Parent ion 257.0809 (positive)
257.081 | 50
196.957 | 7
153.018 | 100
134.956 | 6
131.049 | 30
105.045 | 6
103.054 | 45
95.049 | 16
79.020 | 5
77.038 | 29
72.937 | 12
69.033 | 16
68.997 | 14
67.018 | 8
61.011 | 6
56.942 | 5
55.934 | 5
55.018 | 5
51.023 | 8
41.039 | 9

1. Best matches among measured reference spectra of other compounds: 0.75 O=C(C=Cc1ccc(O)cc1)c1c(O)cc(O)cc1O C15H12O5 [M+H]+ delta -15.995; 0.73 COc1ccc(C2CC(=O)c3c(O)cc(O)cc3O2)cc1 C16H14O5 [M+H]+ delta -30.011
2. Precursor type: [M+H]+
3. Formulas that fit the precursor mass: C6H14FN4O4P (-0.2 ppm), C15H12O4 (+0.3 ppm), C7H16N2O6S (+2.8 ppm), C9H13N4O3P (+4.3 ppm); 14 CHNOPSFCl formulas within 5 ppm
4. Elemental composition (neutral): C15H12O4
5. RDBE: 10
6. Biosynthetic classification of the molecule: Shikimates and Phenylpropanoids > Flavonoids > Chalcones
7. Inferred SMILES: C(=O)(C=Cc1ccccc1)c1c(O)cc(O)cc1O
8. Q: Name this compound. Pinocembrin chalcone
9. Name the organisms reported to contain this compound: Populus szechuanica, Populus laurifolia, Piper lanceifolium, among others
10. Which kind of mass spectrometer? Orbitrap ID-X, MSn scans merged into one pseudo-MS2
11. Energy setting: stepped or merged NCE 20/30/40/60
